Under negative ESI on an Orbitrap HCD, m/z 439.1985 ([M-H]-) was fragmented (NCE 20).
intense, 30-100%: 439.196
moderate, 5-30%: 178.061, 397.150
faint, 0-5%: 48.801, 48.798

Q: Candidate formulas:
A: C23H28N4O5 (-0.4 ppm), C20H29FN4O6 (-3.0 ppm), C20H34F2O6S (+3.1 ppm); 72 CHNOPSFCl formulas within 5 ppm
Q: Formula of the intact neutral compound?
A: C23H28N4O5
Q: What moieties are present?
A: ester, amide, benzene ring, pyrimidine
Q: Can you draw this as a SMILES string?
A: CCCCOC(=O)c1ccc(NC(=O)c2cc3c(=O)n(C)c(=O)n(C)c3n2CCC)cc1
